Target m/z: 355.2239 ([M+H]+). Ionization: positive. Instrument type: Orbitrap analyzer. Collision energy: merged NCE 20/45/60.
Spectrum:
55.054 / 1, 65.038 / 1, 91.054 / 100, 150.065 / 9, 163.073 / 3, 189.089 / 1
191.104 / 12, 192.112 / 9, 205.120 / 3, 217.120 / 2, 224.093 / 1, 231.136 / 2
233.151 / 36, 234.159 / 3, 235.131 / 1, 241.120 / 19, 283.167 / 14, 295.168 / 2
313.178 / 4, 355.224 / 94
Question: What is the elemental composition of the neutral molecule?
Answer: C19H26N6O
Question: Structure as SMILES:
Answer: CCC(CO)Nc1nc(NCc2ccccc2)c2ncn(C(C)C)c2n1
Question: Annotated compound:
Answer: roscovitine
Question: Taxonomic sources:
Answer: Ophioparma ventosa
